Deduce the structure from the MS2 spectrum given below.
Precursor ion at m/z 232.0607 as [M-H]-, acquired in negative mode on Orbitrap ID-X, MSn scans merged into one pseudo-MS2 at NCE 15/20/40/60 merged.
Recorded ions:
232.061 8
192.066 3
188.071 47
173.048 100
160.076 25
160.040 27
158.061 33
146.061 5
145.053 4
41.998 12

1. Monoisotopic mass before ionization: 233.0688
2. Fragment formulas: 188.071 C11H10NO2-; 173.048 C10H7NO2-; 160.076 C10H10NO-; 160.040 C9H6NO2-; 158.061 C10H8NO-
3. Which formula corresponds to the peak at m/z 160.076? C10H10NO-
4. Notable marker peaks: 41.998 = cyanate
5. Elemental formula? C12H11NO4
6. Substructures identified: carboxylic acid, imide, benzene ring
7. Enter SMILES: Cc1ccc2c(c1)C(=O)N(C(C)C(=O)O)C2=O
